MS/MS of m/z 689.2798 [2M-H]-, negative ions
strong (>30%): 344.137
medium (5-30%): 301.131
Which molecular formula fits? C16H19N5O4. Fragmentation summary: 344.137 C16H18N5O4-; 301.131 C15H17N4O3-. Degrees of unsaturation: 10. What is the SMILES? NC(=O)C(NC(=O)c1ccc2c(c1)[nH]c(=O)n2C1CCCC1)C(N)=O. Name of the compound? 2-[(1-cyclopentyl-2-oxo-2,3-dihydro-1H-1,3-benzodiazol-5-yl)formamido]propanediamide. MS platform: Bruker timsTOF Pro 2. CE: 20 eV. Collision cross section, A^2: 259.2.
